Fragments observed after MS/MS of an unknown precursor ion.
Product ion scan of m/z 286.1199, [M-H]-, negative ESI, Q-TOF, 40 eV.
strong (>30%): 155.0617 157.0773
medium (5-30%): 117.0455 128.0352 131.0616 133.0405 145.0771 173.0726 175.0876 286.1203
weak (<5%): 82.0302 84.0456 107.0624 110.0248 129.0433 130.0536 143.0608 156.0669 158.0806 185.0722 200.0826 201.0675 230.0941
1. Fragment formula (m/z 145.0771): C9H9N2-
2. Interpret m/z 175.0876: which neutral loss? C5H5NO2
3. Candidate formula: C15H17N3O3
4. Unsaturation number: 9
5. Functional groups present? amide; lactam; benzene ring
6. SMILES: O=C1CCC(C(=O)Nc2ccccc2N2CCCC2=O)N1
